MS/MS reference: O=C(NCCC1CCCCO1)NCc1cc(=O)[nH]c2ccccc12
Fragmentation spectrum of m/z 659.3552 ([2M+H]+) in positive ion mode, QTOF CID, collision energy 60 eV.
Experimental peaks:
strong (>30%): 130.123 175.087
medium (5-30%): 113.096 130.065 156.103 158.060 201.066 218.092 330.182
weak (<5%): 71.049 95.085 111.081 138.090
CCS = 252.2
